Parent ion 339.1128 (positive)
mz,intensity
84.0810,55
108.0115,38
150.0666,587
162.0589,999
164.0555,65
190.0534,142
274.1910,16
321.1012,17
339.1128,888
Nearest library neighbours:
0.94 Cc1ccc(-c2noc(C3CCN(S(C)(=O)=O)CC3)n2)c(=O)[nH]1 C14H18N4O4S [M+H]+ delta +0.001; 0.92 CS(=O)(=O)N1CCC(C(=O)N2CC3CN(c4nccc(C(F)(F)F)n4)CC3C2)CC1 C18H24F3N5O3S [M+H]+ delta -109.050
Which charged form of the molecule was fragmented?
[M+H]+
What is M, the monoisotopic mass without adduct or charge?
338.1049
Which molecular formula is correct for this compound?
C14H18N4O4S
Q: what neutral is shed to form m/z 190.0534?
C7H7N3O
Which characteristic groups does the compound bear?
amide, sulfonamide, pyridine, piperidine
Structure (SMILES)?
Cc1noc2ncc(NC(=O)C3CCCN(S(C)(=O)=O)C3)cc12
Library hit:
1-methanesulfonyl-N-{3-methyl-[1,2]oxazolo[5,4-b]pyridin-5-yl}piperidine-3-carboxamide
Which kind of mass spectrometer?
Bruker timsTOF Pro 2
Collision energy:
20 eV
Collision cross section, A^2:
175.6
